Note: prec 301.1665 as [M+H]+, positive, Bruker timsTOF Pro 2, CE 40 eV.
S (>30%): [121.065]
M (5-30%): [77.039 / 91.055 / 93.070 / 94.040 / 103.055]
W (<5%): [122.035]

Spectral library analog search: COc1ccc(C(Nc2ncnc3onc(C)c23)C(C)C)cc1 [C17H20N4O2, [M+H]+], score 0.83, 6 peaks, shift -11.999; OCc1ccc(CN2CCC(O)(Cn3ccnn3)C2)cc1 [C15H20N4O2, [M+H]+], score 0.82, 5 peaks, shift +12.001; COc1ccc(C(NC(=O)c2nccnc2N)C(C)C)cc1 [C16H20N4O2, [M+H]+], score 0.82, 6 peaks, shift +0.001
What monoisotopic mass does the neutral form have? 300.1586
Top-ranked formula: C16H20N4O2
For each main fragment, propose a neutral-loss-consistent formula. 121.065 C8H9O+; 103.055 C8H7+; 94.040 C4H4N3+; 93.070 C7H9+; 91.055 C7H7+; 77.039 C6H5+
Substructure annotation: amide; benzene ring
Can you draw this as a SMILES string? CC(C)Oc1ccc(CCNC(=O)c2nccnc2N)cc1
